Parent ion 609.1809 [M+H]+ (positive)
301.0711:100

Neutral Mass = 608.1741
Formula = C28H32O15
Precursor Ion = C28H33O15+
Fragments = 301.0711 C16H13O6+
Class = Flavonoid glycosides
Np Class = Shikimates and Phenylpropanoids; Flavonoids; Flavones
Name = 7-O-[alpha-L-rhamnosyl-(1->2)-beta-D-glucosyl]chrysoeriol
Smiles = c1(OC2OC(CO)C(O)C(O)C2OC2OC(C)C(O)C(O)C2O)cc(O)c2c(=O)cc(-c3ccc(O)c(OC)c3)oc2c1
Main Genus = Morinda
Instrument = Orbitrap ID-X
Collision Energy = 30% (normalized)
